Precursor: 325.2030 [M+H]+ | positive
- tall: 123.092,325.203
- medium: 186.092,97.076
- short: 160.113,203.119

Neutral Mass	324.1950
Formula	C19H24N4O
Fragments	186.092 C12H12NO+; 123.092 C7H11N2+; 97.076 C5H9N2+
Groups	amide; benzene ring; indole; pyrazole
Smiles	CCCn1c(C(=O)NC(C)c2cn(C)nc2C)cc2ccccc21
Name	N-[1-(1,3-dimethyl-1H-pyrazol-4-yl)ethyl]-1-propyl-1H-indole-2-carboxamide
Instrument	Bruker timsTOF Pro 2
Collision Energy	20 eV
Ccs	189.0
